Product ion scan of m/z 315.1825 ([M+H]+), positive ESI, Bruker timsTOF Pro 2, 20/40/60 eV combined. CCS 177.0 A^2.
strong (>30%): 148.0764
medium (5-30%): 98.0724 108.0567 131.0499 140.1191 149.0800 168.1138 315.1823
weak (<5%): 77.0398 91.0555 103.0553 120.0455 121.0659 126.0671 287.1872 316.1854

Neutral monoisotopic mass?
314.1743
Neutral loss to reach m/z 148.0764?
C8H13N3O
Any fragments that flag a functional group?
91.0555 = benzyl/tropylium
Provide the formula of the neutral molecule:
C17H22N4O2
Elucidated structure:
Cc1cc(NC(=O)C2NCCOc3ccccc32)nn1C(C)C
Assigned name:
N-[5-methyl-1-(propan-2-yl)-1H-pyrazol-3-yl]-2,3,4,5-tetrahydro-1,4-benzoxazepine-5-carboxamide
